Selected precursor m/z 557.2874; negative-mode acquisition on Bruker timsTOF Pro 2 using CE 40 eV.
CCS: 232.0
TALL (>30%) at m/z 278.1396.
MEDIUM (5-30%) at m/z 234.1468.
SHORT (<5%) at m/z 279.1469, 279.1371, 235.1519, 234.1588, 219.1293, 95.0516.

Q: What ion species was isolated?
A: [2M-H]-
Q: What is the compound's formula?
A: C15H21NO4
Q: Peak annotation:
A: 278.1396 C15H20NO4-
Q: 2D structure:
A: Cc1cc(C(=O)N2CCCCC2CCC(=O)O)c(C)o1
